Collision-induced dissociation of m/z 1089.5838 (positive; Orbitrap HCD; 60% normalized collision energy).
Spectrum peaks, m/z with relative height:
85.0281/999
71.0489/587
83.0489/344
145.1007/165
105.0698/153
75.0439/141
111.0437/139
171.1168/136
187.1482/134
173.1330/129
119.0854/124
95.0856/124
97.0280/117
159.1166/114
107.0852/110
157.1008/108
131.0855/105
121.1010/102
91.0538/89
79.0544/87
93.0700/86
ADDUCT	[M+H]+
FORMULA	C54H88O22
FRAGMENTS	111.0437 C6H7O2+; 85.0281 C4H5O2+; 83.0489 C5H7O+; 75.0439 C3H7O2+; 71.0489 C4H7O+
RDBE	11
CLASS	Terpene glycosides
SMILES	C1OC23C=CC4C5(C)CCC(OC6OC(CO)C(O)C(OC7OC(CO)C(O)C(O)C7O)C6OC6OC(C)C(O)C(O)C6O)C(C)(CO)C5CCC4(C)C2(C)CC(OC2OC(C)C(O)C(O)C2O)C12CCC(C)(C)CC23
